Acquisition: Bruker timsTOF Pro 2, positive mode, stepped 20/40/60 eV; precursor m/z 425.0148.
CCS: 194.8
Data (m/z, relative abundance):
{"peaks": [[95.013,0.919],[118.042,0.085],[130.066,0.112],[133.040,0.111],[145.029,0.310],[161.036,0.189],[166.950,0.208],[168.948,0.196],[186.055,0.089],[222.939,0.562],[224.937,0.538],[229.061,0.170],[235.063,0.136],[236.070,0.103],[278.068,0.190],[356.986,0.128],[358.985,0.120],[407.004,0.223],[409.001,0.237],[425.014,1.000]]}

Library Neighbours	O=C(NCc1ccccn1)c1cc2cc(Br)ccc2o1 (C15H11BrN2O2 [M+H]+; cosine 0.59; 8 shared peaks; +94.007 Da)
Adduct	[M+H]+
Formula	C20H13BrN2O4
Smiles	o1c(C(=O)Nc2cccc(NC(=O)c3ccco3)c2)cc2cccc(Br)c12
